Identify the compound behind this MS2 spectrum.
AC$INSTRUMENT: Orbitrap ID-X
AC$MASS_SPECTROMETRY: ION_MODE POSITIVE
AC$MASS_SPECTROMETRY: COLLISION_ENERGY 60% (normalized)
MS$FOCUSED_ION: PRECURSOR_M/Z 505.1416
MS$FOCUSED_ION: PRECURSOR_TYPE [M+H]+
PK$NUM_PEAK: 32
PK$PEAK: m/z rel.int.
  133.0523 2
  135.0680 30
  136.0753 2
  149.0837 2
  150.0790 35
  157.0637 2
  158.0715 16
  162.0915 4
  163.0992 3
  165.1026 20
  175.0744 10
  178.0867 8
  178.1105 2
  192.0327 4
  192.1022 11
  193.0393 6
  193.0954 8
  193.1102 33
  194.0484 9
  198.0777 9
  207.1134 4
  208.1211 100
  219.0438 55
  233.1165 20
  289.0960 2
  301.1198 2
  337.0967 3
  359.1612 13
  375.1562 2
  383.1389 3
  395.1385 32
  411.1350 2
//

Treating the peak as [M+H]+ leaves a neutral of 505.1416 - 1.0073 = 504.1343 Da.
Taking C22H25ClN6O4S from the 250 candidates at 5 ppm (-0.7 ppm error, RDBE 13).
The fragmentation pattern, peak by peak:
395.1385 C20H20ClN6O+, loss of C2H6O3S
359.1612 C20H19N6O+, loss of C2H7ClO3S
207.1134 C11H15N2O2+, loss of C11H11ClN4O2S
198.0777 C10H8N5+, loss of C12H18ClNO4S
192.1022 C11H14NO2+, loss of C11H12ClN5O2S
178.0867 C10H12NO2+, loss of C12H14ClN5O2S
165.1026 C9H13N2O+, loss of C13H13ClN4O3S
162.0915 C10H12NO+, loss of C12H14ClN5O3S
Substructures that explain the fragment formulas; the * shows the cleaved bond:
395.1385 *Nc1ccccc1Nc1nc(Nc2ccc(N3CCOCC3)cc2*)ncc1Cl
207.1134 *Nc1ccc(N2CCOCC2)cc1OC
192.1022 *c1ccc(N2CCOCC2)cc1OC
178.0867 *Oc1cc(N2CCOCC2)ccc1*
Which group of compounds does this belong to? Morpholines
Correct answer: COc1cc(N2CCOCC2)ccc1Nc1ncc(Cl)c(Nc2ccccc2NS(C)(=O)=O)n1 with formula C22H25ClN6O4S
